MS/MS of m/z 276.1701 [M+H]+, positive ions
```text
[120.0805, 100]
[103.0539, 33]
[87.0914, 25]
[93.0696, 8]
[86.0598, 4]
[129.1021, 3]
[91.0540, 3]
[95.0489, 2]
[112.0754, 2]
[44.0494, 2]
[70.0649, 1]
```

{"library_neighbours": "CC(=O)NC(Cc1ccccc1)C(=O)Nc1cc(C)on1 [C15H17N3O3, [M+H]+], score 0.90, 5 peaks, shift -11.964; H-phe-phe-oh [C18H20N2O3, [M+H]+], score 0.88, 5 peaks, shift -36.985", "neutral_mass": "275.1634", "formula": "C15H21N3O2", "diagnostic_ions": "120.0805 = phenylalanine immonium; 91.0540 = benzyl/tropylium", "smiles": "CC(=O)N1CCN(C(=O)C(N)Cc2ccccc2)CC1", "instrument": "Orbitrap ID-X", "collision_energy": "60% (normalized)"}
